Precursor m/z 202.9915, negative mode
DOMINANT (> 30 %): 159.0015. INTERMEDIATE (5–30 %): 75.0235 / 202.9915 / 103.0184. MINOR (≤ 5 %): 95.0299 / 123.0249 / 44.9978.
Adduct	[M-H]-
Neutral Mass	203.9989
Candidate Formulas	C7H6FO4P (0.0 ppm), C8H6ClFO3 (-0.9 ppm), C6H2F2N2O4 (+2.5 ppm), C9H4N2O2S (-2.8 ppm); 6 CHNOPSFCl formulas within 5 ppm
Formula	C8H6ClFO3
Groups	carboxylic acid; alcohol; benzene ring; aryl fluoride; aryl chloride
Smiles	O=C(O)C(O)c1ccc(Cl)cc1F
Instrument	Orbitrap ID-X
Collision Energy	NCE 15/20/60 merged
